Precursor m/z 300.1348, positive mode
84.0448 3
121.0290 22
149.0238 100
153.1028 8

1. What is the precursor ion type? [M+H]+
2. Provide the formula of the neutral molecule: C16H17N3O3
3. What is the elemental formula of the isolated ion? C16H18N3O3+
4. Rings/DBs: 10
5. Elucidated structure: Cc1cc(NC(=O)c2ccc3c(c2)OCO3)nc(C(C)C)n1
6. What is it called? N-[6-methyl-2-(propan-2-yl)pyrimidin-4-yl]-1,3-dioxaindane-5-carboxamide
7. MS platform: Bruker timsTOF Pro 2
8. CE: 40 eV
9. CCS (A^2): 175.1
